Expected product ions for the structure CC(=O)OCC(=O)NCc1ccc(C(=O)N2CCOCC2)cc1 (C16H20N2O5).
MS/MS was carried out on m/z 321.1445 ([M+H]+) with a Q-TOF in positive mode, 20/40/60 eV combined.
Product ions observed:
89.039:13 [C7H5+]
91.055:43 [C7H7+]
104.049:15 [C7H6N+]
132.045:35 [C8H6NO+]
133.052:22 [C8H7NO+]
161.060:12 [C10H9O2+]
176.107:22 [C11H14NO+]
192.066:100 [C10H10NO3+]
204.102:67 [C12H14NO2+]
234.077:44 [C12H12NO4+]
279.134:94 [C14H19N2O4+]
321.145:56 [C16H21N2O5+]
